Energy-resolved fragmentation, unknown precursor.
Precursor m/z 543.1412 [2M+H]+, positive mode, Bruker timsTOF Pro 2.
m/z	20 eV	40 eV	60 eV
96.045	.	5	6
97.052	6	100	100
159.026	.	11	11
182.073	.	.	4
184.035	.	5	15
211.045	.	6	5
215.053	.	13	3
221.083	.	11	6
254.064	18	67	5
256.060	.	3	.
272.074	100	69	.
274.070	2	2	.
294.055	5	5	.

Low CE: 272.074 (C15H14NO2S+) most intense. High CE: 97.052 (C5H7NO+) most intense.
Fragments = 272.074 C15H14NO2S+; 254.064 C15H12NOS+; 97.052 C5H7NO+
Formula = C15H13NO2S
Smiles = Cc1cnc(CS(=O)c2ccc3ccccc3c2)o1
